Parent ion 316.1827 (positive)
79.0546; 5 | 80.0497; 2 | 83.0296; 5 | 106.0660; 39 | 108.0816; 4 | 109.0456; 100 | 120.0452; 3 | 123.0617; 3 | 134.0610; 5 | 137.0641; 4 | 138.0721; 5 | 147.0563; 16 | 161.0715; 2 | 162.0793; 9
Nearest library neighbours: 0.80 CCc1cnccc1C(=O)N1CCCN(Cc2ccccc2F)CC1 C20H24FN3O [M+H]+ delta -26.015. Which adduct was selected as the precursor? [M+H]+. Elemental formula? C18H22FN3O. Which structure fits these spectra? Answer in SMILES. CN(C)Cc1ccc(CNC(=O)c2[nH]ccc2C2CC2)cc1F. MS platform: Bruker timsTOF Pro 2. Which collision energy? 40 eV. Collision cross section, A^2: 185.4.
